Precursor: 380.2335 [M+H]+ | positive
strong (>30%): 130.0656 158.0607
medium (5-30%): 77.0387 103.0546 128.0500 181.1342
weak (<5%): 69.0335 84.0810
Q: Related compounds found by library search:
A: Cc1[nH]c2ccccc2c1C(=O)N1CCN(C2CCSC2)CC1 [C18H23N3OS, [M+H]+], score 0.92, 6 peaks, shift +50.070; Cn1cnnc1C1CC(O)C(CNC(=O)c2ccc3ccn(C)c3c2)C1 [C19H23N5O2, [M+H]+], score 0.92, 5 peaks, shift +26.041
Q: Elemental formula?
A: C23H29N3O2
Q: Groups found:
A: amide; benzene ring; indole; piperidine; pyrrolidine
Q: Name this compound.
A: 6-[3-(1-cyclopropanecarbonylpiperidin-4-yl)pyrrolidine-1-carbonyl]-1-methyl-1H-indole
Q: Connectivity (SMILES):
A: Cn1ccc2ccc(C(=O)N3CCC(C4CCN(C(=O)C5CC5)CC4)C3)cc21
Q: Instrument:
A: Bruker timsTOF Pro 2
Q: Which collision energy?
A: 60 eV
Q: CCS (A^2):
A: 196.3
